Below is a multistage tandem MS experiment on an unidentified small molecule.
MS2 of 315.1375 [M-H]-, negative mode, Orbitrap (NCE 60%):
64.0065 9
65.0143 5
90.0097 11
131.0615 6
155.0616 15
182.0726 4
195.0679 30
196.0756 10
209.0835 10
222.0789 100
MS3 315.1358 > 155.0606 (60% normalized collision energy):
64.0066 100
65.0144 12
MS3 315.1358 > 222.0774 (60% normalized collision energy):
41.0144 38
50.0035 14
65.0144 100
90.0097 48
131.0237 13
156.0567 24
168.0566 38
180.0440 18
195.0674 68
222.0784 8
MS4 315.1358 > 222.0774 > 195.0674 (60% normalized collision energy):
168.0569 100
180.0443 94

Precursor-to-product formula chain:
C18H15N6- -(C6H7N)-> C12H8N5- -(CHN)-> C11H7N4-
What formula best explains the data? C18H16N6. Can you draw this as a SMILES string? Cc1cccc(-n2ncc3c(NCc4cccnc4)ncnc32)c1.
